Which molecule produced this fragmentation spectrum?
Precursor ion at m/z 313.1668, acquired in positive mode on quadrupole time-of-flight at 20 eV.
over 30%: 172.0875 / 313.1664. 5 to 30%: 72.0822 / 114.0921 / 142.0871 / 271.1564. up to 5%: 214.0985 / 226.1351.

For [M+H]+ the neutral molecule weighs 313.1668 - 1.0073 = 312.1595.
At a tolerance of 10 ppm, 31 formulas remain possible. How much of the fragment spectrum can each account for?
C14H21FN4O3 -0.8 ppm, 100%
C15H25N2O3P -2.4 ppm, 100%
C17H20N4O2 +2.9 ppm, 100%
C16H25ClN2O2 -3.0 ppm, 100%
C9H24N6O4S +5.0 ppm, 100%
Coverage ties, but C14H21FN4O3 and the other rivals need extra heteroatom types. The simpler C17H20N4O2 is right (+2.9 ppm; RDBE 10).
Which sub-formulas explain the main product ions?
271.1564 C15H19N4O+, loss of ketene (C2H2O)
214.0985 C12H12N3O+, loss of C5H9NO
172.0875 C10H10N3+, loss of C7H11NO2
142.0871 C7H12NO2+, loss of C10H9N3
114.0921 C6H12NO+, loss of C11H9N3O
72.0822 C4H10N+, loss of C13H11N3O2
It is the C17H20N4O2 compound drawn as CCCC(NC(C)=O)C(=O)Nc1cnc(-c2ccccc2)nc1.
